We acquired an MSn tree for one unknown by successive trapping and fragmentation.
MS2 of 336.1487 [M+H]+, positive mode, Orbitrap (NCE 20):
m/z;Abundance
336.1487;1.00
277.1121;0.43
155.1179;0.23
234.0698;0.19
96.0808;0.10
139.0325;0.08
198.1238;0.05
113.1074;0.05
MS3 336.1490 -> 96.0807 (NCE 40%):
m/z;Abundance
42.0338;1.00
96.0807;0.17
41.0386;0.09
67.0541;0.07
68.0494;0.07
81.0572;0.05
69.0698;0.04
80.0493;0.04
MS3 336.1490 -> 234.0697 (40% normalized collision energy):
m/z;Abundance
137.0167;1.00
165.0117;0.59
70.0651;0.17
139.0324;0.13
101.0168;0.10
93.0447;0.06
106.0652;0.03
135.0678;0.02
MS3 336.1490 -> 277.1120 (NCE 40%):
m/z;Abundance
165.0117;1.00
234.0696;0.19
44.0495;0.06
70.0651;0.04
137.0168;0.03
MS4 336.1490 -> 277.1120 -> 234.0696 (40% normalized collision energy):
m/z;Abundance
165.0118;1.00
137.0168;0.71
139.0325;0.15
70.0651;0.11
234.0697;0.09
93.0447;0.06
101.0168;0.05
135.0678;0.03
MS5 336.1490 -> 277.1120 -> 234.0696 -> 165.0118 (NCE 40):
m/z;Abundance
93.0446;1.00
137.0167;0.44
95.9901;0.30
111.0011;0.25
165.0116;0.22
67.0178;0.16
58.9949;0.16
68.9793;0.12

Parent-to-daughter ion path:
C15H22N5O2S+ -(C9H12N4O2S)-> C6H10N+
C15H22N5O2S+ -(C4H10N2O)-> C11H12N3OS+
C15H22N5O2S+ -(C2H5NO)-> C13H17N4OS+ -(C2H5N)-> C11H12N3OS+ -(C4H7N)-> C7H5N2OS+
Predicted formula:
C15H21N5O2S
Proposed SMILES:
CNC(=O)CN1CCC(NC(=O)c2sc3nccn3c2C)CC1
